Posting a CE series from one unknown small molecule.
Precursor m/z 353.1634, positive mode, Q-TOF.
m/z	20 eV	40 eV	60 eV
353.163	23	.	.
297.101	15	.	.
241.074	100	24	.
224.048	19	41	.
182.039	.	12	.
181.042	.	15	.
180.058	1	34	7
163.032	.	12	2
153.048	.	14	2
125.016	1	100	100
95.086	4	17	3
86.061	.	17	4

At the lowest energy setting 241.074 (C11H14ClN2O2+) is the base peak; at the highest, 125.016 (C7H6Cl+) is.
Question: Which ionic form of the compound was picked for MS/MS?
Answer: [M+H]+
Question: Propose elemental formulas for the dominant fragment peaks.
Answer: 297.101 C14H18ClN2O3+, 241.074 C11H14ClN2O2+, 182.039 C9H9ClNO+, 181.042 C10H10ClO+, 180.058 C10H11ClN+, 163.032 C10H8Cl+, 153.048 C9H10Cl+, 125.016 C7H6Cl+
Question: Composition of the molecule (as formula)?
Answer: C18H25ClN2O3
Question: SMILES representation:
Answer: CC1(C)CC(NC(=O)N2CCC(O)C2c2ccc(Cl)cc2)CCO1
